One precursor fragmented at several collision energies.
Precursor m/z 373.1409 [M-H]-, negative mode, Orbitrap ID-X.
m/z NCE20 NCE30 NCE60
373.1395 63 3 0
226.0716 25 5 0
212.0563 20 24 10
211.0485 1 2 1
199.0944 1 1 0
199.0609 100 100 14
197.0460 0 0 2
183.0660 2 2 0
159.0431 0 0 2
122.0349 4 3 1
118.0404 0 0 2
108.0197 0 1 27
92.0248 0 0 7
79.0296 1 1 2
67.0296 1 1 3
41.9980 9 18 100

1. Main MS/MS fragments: 226.0716 C11H8N5O-; 212.0563 C10H6N5O-; 41.9980 CNO-
2. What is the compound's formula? C20H18N6O2
3. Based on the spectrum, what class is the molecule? Anilides
4. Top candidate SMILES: c1cnccc1-c1nc(-c2cn(CC(=O)Nc3cc(C)ccc3C)cn2)no1
